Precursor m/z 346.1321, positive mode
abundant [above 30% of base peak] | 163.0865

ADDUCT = [M+H]+
CANDIDATE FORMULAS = C10H22Cl2FN7O (+0.4 ppm), C11H19F4N5OS (+0.5 ppm), C18H20ClN3O2 (+1.2 ppm), C10H18F3N5O5 (-3.4 ppm); 31 CHNOPSFCl formulas within 5 ppm
FORMULA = C18H20ClN3O2
FRAGMENTS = 163.0865 C9H11N2O+
GROUPS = amide, benzene ring, aryl chloride
SMILES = Cn1nc2c(cc1=O)CC(NC(=O)CCc1cccc(Cl)c1)CC2
INSTRUMENT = Orbitrap ID-X
COLLISION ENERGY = NCE 30
